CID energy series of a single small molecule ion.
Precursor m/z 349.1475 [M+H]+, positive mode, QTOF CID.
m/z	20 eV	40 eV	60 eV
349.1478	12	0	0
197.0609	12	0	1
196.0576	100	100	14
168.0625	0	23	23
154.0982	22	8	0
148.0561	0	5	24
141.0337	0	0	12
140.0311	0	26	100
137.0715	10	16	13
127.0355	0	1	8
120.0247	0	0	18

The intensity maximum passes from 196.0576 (C10H8F2NO+) at low energy to 140.0311 (C7H4F2N+) at high energy.
FRAGMENTS: 196.0576 C10H8F2NO+, 168.0625 C9H8F2N+, 148.0561 C9H7FN+, 140.0311 C7H4F2N+, 120.0247 C7H3FN+
FORMULA: C17H18F2N4O2
SMILES: c1(F)cccc(F)c1N1CC(NC(=O)c2cn[nH]c2C(C)C)CC1=O
